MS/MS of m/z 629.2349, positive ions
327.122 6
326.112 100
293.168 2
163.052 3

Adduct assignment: [2M+Na]+. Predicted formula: C15H17N3O4. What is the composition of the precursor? C30H34N6NaO8+. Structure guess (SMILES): c12cc(OC)ccc1c(=O)n(CC(=O)N1CCOCC1)cn2. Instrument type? Bruker timsTOF Pro 2. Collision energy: 40 eV. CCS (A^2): 243.7.
